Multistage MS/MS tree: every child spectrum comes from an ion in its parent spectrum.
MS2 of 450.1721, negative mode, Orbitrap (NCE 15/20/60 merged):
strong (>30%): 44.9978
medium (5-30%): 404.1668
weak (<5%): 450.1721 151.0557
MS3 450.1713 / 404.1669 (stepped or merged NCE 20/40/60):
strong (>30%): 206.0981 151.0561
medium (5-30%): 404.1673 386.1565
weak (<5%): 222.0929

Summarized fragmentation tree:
C23H26F2NO6-, minus CH2O2 gives C22H24F2NO4-
ADDUCT	[M+HCOO]-
FORMULA	C22H25F2NO4
CLASS	1-benzopyrans
NAME	Levonebivolol
SMILES	c12ccc(F)cc1CCC(C(O)CNCC(O)C1CCc3cc(F)ccc3O1)O2
